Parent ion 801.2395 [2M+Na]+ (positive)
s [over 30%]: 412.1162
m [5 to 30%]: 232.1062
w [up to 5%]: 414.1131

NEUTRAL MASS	389.1255
FORMULA	C18H20ClN5O3
FRAGMENTS	232.1062 C10H15N3NaO2+
SMILES	C1CCC(c2nc(-c3ccc(Cl)cc3)no2)CN1CC(=O)N1CCNC1=O
INSTRUMENT	Bruker timsTOF Pro 2
COLLISION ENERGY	stepped 20/40/60 eV
CCS	263.5
